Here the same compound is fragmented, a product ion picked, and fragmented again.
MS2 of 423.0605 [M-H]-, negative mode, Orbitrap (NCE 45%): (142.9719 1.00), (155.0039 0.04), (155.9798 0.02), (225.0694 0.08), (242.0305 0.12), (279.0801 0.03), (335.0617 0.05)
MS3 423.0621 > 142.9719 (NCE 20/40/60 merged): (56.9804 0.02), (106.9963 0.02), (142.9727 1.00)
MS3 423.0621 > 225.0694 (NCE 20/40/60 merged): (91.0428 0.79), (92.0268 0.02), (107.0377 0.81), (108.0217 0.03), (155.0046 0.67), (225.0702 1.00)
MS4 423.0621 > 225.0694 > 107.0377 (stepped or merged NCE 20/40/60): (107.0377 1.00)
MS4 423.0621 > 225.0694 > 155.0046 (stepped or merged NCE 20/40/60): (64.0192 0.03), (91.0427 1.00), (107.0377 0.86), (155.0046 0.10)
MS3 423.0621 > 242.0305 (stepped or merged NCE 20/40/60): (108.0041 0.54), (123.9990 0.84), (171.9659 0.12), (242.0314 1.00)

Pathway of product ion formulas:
C19H20ClN2O3S2- -(C13H16N2O3S)-> C6H4ClS-
Question: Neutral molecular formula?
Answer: C19H21ClN2O3S2
Question: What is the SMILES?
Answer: CC(Sc1ccc(Cl)cc1)C(=O)Nc1ccc(S(=O)(=O)N2CCCC2)cc1
